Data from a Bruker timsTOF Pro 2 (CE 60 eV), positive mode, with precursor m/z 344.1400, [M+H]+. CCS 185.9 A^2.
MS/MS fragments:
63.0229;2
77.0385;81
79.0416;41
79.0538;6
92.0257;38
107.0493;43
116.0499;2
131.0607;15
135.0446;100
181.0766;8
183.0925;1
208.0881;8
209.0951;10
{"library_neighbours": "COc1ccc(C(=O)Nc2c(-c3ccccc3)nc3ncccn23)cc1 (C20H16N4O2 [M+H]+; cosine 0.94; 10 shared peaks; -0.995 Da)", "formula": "C21H17N3O2", "diagnostic_ions": "135.0446 = methylenedioxybenzyl or methoxybenzoyl; 77.0385 = phenyl", "name": "4-methoxy-N-{2-phenylimidazo[1,2-a]pyridin-3-yl}benzamide", "smiles": "COc1ccc(C(=O)Nc2c(-c3ccccc3)nc3ccccn23)cc1"}
